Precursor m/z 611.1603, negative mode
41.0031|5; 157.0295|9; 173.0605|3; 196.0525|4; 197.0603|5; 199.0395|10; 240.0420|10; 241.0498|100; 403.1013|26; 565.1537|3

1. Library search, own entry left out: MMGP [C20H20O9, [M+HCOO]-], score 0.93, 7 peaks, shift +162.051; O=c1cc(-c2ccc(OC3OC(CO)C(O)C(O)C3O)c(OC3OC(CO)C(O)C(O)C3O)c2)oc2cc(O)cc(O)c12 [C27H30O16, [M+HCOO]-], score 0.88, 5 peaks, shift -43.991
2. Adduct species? [M+HCOO]-
3. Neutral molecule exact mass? 566.1636
4. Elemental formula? C26H30O14
5. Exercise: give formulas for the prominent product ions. 403.1013 C20H19O9-, 241.0498 C14H9O4-, 240.0420 C14H8O4-, 199.0395 C12H7O3-, 197.0603 C13H9O2-, 196.0525 C13H8O2-, 157.0295 C10H5O2-, 41.0031 C2HO-
6. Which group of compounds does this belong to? Phenylpropanoids and polyketides / 2-arylbenzofuran flavonoids
7. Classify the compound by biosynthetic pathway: Shikimates and Phenylpropanoids > Isoflavonoids > 2-arylbenzofurans
8. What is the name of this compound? Mulberroside F
9. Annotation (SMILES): OCC1OC(Oc2cc(O)cc(-c3cc4ccc(OC5OC(CO)C(O)C(O)C5O)cc4o3)c2)C(O)C(O)C1O
10. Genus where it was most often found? Morus
11. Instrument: Orbitrap ID-X, MSn scans merged into one pseudo-MS2
12. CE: merged NCE 15/20/40/60
